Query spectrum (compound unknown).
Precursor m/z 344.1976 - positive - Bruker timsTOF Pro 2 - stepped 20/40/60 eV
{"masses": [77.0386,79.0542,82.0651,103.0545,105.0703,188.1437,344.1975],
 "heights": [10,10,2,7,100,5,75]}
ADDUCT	[M+H]+
DIAGNOSTIC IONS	77.0386 = phenyl
FORMULA	C19H25N3O3
SMILES	COCc1nocc1C(=O)NC1CCN(Cc2cccc(C)c2)CC1
